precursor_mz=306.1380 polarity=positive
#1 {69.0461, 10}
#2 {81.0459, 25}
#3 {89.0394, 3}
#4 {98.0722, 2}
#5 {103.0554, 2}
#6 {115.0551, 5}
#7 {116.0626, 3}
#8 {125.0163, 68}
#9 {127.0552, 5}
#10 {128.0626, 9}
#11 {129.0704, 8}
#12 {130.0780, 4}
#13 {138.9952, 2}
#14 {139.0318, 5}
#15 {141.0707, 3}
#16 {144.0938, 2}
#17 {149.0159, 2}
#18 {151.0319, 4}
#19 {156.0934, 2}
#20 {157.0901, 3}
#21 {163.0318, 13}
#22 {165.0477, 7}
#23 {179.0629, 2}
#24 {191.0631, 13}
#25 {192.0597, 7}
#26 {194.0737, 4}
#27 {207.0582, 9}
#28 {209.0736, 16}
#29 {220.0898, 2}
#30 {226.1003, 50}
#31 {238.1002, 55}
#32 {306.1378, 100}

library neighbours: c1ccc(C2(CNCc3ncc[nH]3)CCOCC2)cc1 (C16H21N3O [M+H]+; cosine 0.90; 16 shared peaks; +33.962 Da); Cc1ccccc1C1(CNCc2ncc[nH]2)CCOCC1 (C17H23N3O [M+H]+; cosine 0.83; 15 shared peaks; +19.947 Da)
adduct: [M+H]+
candidate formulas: C15H25Cl2NO (-2.0 ppm), C16H20ClN3O (+4.0 ppm), C15H20N3O2P (+4.6 ppm), C10H21F2NO7 (+6.9 ppm), C14H24FNOS2 (+7.8 ppm); 27 CHNOPSFCl formulas within 10 ppm
formula: C16H20ClN3O
fragments: 238.1002 C13H17ClNO+; 226.1003 C12H17ClNO+; 125.0163 C7H6Cl+
smiles: Clc1ccccc1C1(CNCc2ncc[nH]2)CCOCC1
name: {[4-(2-chlorophenyl)oxan-4-yl]methyl}[(1H-imidazol-2-yl)methyl]amine
instrument: Bruker timsTOF Pro 2
collision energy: stepped 20/40/60 eV
